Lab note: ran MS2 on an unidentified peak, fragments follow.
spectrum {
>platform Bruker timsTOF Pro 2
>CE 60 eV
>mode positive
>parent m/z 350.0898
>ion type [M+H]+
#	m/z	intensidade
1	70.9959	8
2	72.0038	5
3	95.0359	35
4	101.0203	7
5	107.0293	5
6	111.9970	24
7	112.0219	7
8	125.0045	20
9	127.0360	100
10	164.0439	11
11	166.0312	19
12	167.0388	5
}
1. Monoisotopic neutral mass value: 349.0809
2. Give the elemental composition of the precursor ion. C15H14F2N5OS+
3. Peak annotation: 167.0388 C6H7N4S+; 127.0360 C7H5F2+; 107.0293 C7H4F+
4. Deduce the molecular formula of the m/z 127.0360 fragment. C7H5F2+
5. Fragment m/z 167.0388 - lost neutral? C9H7F2NO
6. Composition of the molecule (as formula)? C15H13F2N5OS
7. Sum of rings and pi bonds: 11
8. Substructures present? amide; benzene ring; thiazole; aryl fluoride
9. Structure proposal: Cc1nc(-c2nnc[nH]2)sc1C(=O)N(C)Cc1ccc(F)c(F)c1
10. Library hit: N-[(3,4-difluorophenyl)methyl]-N,4-dimethyl-2-(4H-1,2,4-triazol-3-yl)-1,3-thiazole-5-carboxamide
